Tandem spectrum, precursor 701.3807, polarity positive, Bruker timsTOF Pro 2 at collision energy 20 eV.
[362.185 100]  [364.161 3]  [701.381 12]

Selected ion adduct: [2M+Na]+
Deduce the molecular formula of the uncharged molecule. C20H25N3O2
